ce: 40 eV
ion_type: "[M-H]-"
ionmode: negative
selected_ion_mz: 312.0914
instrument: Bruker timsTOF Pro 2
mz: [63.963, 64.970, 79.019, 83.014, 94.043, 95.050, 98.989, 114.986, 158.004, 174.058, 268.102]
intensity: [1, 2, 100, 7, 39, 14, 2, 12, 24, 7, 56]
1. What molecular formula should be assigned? C14H19NO5S
2. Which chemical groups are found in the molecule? carboxylic acid; sulfonamide; pyrrolidine; furan
3. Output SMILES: c1(C)oc(C)c(C(=O)O)c1S(=O)(=O)N1CC2CCCC2C1
